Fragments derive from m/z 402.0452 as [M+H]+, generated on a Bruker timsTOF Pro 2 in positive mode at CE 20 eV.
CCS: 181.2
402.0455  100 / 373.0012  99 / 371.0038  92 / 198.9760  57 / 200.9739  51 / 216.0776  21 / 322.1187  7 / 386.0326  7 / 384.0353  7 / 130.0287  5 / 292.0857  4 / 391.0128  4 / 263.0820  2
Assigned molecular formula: C18H16BrN3O3. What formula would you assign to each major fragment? 384.0353 C18H15BrN3O2+, 371.0038 C17H12BrN2O3+, 322.1187 C18H16N3O3+, 216.0776 C11H10N3O2+, 198.9760 C8H8BrO+. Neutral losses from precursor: H2O (water) to 384.0353, CH5N (methylamine) to 371.0038, BrH (hydrogen bromide) to 322.1187. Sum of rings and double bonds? 12. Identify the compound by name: 3-[(2-bromo-5-methoxyphenyl)methyl]-N-methyl-4-oxo-3,4-dihydrophthalazine-1-carboxamide. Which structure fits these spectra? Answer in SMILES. CNC(=O)c1nn(Cc2cc(OC)ccc2Br)c(=O)c2ccccc12.
